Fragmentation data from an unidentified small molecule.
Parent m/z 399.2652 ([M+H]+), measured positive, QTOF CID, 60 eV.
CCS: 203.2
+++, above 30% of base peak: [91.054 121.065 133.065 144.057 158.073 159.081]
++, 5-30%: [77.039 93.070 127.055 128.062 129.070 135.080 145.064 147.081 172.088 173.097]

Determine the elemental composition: C24H34N2O3. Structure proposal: COc1ccc(C2(C(=O)NC3CCN(C4CCOC4)CC3)CC3(CCC3)C2)cc1.
